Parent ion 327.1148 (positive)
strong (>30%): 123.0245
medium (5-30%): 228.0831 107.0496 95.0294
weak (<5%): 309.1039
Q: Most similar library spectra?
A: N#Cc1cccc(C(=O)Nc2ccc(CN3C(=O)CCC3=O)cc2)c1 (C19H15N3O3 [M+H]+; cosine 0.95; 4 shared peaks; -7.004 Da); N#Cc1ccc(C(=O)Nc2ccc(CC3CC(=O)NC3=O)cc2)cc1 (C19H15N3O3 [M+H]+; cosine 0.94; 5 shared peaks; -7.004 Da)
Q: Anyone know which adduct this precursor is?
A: [M+H]+
Q: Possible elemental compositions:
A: C13H18F4N2OS (-0.2 ppm), C18H15FN2O3 (+2.6 ppm), C8H16F2N8O2S (-3.0 ppm), C13H13F3N6O (-8.5 ppm), C16H15ClN6 (+8.7 ppm); 66 CHNOPSFCl formulas within 10 ppm
Q: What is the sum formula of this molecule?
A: C18H15FN2O3
Q: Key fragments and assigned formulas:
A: 123.0245 C7H4FO+, 107.0496 C7H7O+, 95.0294 C6H4F+
Q: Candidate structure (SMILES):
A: O=C1CC(Cc2ccc(NC(=O)c3cccc(F)c3)cc2)C(=O)N1
Q: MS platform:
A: Bruker timsTOF Pro 2
Q: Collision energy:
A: 40 eV
Q: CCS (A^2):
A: 173.5
